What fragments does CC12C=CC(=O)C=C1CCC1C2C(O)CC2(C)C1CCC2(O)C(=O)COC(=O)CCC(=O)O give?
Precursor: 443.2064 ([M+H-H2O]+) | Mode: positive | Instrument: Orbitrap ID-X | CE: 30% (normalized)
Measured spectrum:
        mz      Abund        ion
--------------------------------
  147.0806        100   C10H11O+
  101.0232         64    C4H5O3+
  171.0808         40   C12H11O+
  173.0965         36   C12H13O+
  223.1125         26   C16H15O+
  135.0804         24    C9H11O+
  121.0647         22     C8H9O+
  265.1596         21   C19H21O+
  237.1282         21   C17H17O+
  289.1600         20   C21H21O+
  239.1439         17   C17H19O+
  307.1699         17  C21H23O2+
  279.1757         12   C20H23O+
  211.1125         12   C15H15O+
  161.0960         11   C11H13O+
